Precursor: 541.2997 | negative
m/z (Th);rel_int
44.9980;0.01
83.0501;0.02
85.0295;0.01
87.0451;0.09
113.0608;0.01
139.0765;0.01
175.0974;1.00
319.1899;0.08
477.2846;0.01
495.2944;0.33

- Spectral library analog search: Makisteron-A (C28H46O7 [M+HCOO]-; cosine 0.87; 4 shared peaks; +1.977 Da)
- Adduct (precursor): [M+HCOO]-
- Neutral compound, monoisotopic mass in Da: 496.3036
- Predicted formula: C27H44O8
- Which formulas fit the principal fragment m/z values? 495.2944 C27H43O8-; 319.1899 C19H27O4-; 175.0974 C8H15O4-; 87.0451 C4H7O2-
- Determine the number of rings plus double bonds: 6
- Which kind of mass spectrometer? Orbitrap ID-X
- Collision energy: 30% (normalized)
